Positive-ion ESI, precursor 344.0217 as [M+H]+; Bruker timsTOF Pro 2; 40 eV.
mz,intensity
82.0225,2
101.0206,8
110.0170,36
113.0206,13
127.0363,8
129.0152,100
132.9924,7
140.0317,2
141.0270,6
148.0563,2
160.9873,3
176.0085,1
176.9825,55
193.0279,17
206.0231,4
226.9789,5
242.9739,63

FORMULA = C11H9F4NO5S
FRAGMENTS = 242.9739 C7H3F4O3S+
SMILES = c1ccc(OC(F)(F)F)c(S(=O)(=O)N2CCC2C(=O)O)c1F
NAME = (2S)-1-[2-fluoro-6-(trifluoromethoxy)benzenesulfonyl]azetidine-2-carboxylic acid
